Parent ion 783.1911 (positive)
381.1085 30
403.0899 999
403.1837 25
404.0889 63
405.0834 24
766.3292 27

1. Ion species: [2M+Na]+
2. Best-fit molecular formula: C18H18F2N2O3S
3. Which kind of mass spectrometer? Bruker timsTOF Pro 2
4. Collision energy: 40 eV
5. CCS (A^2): 262.2
